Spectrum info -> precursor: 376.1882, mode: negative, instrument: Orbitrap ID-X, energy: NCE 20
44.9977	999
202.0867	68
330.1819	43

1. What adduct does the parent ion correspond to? [M+HCOO]-
2. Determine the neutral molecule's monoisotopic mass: 331.1896
3. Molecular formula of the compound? C18H25N3O3
4. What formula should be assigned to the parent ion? C19H26N3O5-
5. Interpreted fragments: 330.1819 C18H24N3O3-; 202.0867 C12H12NO2-
6. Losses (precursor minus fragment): CH2O2 (formic acid from the adduct) to 330.1819
7. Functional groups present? lactam; urea; benzene ring; piperazine
8. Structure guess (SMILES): CCOc1ccc(C2CC2NC(=O)N2CC(=O)N(C)C(C)C2)cc1
9. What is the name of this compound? N-[(1R,2S)-2-(4-ethoxyphenyl)cyclopropyl]-3,4-dimethyl-5-oxopiperazine-1-carboxamide
